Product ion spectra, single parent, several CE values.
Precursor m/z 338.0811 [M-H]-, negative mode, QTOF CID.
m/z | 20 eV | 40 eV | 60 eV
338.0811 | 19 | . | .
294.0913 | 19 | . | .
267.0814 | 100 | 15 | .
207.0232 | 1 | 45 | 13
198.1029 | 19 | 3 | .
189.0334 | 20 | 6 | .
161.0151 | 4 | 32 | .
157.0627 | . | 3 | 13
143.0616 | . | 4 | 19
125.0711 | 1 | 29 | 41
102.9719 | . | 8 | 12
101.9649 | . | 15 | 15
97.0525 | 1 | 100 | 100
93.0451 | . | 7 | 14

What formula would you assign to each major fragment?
294.0913 C13H16N3O3S-; 189.0334 C6H9N2O3S-; 125.0711 C6H9N2O-; 93.0451 C5H5N2-
Anyone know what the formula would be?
C14H17N3O5S
Tentative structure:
COCCn1cc(S(=O)(=O)N(C)c2ccccc2C(=O)O)cn1
